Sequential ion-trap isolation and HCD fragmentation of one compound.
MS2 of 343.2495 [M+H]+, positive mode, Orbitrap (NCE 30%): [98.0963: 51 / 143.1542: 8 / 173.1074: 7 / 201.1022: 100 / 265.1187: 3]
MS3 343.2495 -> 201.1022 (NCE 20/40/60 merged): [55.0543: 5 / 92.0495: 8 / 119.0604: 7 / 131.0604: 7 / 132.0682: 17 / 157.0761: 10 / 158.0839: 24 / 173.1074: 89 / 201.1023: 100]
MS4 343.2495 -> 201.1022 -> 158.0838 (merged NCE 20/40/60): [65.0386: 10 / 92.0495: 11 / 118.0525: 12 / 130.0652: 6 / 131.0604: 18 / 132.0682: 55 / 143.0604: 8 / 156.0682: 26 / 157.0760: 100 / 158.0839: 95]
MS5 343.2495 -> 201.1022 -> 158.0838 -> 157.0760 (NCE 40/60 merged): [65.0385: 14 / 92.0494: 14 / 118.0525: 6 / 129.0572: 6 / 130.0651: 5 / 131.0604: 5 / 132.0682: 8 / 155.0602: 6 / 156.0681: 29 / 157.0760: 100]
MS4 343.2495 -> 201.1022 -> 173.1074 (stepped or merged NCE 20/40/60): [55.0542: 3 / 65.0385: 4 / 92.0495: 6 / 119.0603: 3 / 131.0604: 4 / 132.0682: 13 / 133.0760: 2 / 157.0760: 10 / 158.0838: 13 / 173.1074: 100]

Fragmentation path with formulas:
C20H31N4O+ -(C8H18N2)-> C12H13N2O+ -(C2H3O)-> C10H10N2+ -(H)-> C10H9N2+
C20H31N4O+ -(C8H18N2)-> C12H13N2O+ -(CO)-> C11H13N2+
Which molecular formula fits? C20H30N4O. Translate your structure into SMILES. CN(C)CC1CCN(C(=O)C(C)(C)Cc2nc3ccccc3[nH]2)CC1.
